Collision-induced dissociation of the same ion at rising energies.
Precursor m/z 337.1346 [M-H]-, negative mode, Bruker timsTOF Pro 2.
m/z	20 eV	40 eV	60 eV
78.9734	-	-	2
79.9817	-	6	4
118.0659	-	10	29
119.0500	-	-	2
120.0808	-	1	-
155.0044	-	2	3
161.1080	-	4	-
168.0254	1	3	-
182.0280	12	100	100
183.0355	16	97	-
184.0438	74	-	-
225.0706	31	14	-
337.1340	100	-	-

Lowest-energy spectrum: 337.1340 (C15H21N4O3S-) on top. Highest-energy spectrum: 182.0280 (C8H8NO2S-) on top.
Write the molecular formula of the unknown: C15H22N4O3S
Which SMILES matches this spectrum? CCCc1noc(CN(C)C(C)c2cccc(S(N)(=O)=O)c2)n1
